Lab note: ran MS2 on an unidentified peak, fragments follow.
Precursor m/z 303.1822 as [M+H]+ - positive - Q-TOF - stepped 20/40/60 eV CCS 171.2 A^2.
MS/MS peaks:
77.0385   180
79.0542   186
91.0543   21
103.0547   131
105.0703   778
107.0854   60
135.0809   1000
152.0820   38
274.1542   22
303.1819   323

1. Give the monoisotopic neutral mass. 302.1743
2. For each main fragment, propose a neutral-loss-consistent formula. 152.0820 C7H10N3O+; 135.0809 C9H11O+; 107.0854 C8H11+; 105.0703 C8H9+; 103.0547 C8H7+; 79.0542 C6H7+; 77.0385 C6H5+
3. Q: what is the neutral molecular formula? C16H22N4O2
4. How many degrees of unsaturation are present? 8
5. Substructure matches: methoxy; secondary amine; benzene ring
6. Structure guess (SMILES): COc1ccc(C)cc1CNCC1CCOC1c1ncn[nH]1
